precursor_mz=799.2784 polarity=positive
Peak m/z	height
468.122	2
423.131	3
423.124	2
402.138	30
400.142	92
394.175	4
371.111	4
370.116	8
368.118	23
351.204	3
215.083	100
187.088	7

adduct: [2M+H]+
neutral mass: 399.1350
formula: C21H22ClN3O3
fragments: 400.142 C21H23ClN3O3+
groups: amide; methoxy; benzene ring; pyrazole; aryl chloride
smiles: COc1ccccc1-c1nn(C)cc1C(=O)NCC(OC)c1ccccc1Cl
instrument: Bruker timsTOF Pro 2
collision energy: stepped 20/40/60 eV
ccs: 261.1
